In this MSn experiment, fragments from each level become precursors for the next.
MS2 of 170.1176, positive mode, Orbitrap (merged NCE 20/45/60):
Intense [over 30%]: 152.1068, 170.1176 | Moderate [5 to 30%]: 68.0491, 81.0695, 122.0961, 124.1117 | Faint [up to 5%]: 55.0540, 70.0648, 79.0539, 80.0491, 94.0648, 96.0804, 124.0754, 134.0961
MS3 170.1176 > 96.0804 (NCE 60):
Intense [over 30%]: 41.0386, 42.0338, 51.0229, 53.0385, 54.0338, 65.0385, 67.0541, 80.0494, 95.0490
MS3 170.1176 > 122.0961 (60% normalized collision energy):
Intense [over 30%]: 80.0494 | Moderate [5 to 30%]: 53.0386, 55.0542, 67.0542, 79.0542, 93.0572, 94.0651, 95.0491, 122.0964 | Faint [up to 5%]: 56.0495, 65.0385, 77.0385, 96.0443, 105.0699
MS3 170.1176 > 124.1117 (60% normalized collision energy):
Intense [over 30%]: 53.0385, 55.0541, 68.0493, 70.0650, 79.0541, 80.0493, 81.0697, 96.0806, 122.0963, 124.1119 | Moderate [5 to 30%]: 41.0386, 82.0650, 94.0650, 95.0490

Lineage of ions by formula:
C9H16NO2+ -(C3H6O2)-> C6H10N+
C9H16NO2+ -(CH4O2)-> C8H12N+
C9H16NO2+ -(CH2O2)-> C8H14N+
Which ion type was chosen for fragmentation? [M+H]+
Q: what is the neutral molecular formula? C9H15NO2
Structure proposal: O=C(O)C1CC2CCCCN2C1
